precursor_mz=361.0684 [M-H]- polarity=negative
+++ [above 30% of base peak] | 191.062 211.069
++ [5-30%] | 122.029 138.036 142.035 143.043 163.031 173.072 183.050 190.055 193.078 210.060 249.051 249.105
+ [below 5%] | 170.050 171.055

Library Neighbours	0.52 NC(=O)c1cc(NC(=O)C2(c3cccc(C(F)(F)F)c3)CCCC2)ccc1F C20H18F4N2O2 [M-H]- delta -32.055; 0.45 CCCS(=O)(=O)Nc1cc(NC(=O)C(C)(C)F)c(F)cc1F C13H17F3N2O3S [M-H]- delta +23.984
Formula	C14H16F2N2O5S
Fragments	249.051 C9H11F2N2O2S-; 211.069 C10H9F2N2O-; 193.078 C10H10FN2O-; 191.062 C10H8FN2O-; 143.043 C6H5F2N2-; 138.036 C7H5FNO-; 122.029 C3H8NO2S-
Rdbe	7
Name	1-{[2,4-difluoro-5-(propane-1-sulfonamido)phenyl]carbamoyl}cyclopropane-1-carboxylic acid
Smiles	CCCS(=O)(=O)Nc1cc(NC(=O)C2(C(=O)O)CC2)c(F)cc1F
Instrument	Bruker timsTOF Pro 2
Collision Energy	40 eV
Ccs	178.6
